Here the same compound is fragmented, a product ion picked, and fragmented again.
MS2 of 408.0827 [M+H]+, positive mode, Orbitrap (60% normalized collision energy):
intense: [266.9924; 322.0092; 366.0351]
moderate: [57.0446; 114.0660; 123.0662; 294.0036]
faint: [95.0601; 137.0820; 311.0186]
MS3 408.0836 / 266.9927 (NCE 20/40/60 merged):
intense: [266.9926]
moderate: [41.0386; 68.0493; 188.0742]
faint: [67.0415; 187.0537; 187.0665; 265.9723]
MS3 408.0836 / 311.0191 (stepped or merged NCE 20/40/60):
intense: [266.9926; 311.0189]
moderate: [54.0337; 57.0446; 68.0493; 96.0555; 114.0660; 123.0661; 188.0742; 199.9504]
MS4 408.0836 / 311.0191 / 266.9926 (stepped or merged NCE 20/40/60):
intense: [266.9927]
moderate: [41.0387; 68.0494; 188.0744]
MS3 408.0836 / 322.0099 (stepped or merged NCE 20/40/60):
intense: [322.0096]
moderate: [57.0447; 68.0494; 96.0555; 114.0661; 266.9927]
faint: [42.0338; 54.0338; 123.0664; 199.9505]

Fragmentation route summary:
C17H20BrFN5O+, minus C6H11N3O gives C11H9BrFN2+
C17H20BrFN5O+, minus C5H10O gives C12H10BrFN5+
{"formula": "C17H19BrFN5O", "smiles": "Cc1nc(-c2cn(CCO)c(-c3ccc(Br)cc3F)n2)n(C(C)C)n1"}
